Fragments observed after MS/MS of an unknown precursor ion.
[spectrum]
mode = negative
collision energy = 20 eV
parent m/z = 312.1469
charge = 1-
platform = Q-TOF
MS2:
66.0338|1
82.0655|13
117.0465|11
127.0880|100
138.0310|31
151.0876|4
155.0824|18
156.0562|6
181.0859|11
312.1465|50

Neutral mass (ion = [M-H]-): 312.1469 + 1.0073 = 313.1542 Da.
10 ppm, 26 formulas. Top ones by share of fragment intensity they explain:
C16H19N5O2 +1.0 ppm, 99%
C13H20FN5O3 -2.7 ppm, 96%
C14H24N3O3P -4.3 ppm, 96%
C13H23N5O2S -9.8 ppm, 99%
Equal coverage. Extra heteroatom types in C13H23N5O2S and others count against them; C16H19N5O2 stands (+1.0 ppm, RDBE 10).
Interpreting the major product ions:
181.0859 C8H11N3O2-, loss of C8H7N2
151.0876 C8H11N2O-, loss of C8H7N3O
138.0310 C5H4N3O2-, loss of C11H14N2
117.0465 C7H5N2-, loss of C9H13N3O2
82.0655 C5H8N-, loss of C11H10N4O2
Fragment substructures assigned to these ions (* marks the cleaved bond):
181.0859 *c1noc(C(CC(C)C)C(N)=O)n1
151.0876 *Cc1noc(C(*)CC(C)C)n1
117.0465 *n1cnc2ccccc21
The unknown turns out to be 2-{3-[(1H-1,3-benzodiazol-1-yl)methyl]-1,2,4-oxadiazol-5-yl}-4-methylpentanamide; its formula is C16H19N5O2 and its SMILES is CC(C)CC(C(N)=O)c1nc(Cn2cnc3ccccc32)no1.
Heads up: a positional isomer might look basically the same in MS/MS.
